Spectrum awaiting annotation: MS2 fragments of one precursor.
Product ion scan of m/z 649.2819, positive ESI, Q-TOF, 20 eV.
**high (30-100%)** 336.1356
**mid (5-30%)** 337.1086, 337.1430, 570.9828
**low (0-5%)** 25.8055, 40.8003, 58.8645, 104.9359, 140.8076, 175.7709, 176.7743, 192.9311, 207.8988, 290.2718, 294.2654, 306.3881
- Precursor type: [2M+Na]+
- Proposed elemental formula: C14H23N3O3S
- Which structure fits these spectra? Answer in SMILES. N(CC)C(=O)c1cc(NC(=O)NC(C)(CC)CO)c(C)s1
- What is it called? N-ethyl-4-{[(1-hydroxy-2-methylbutan-2-yl)carbamoyl]amino}-5-methylthiophene-2-carboxamide
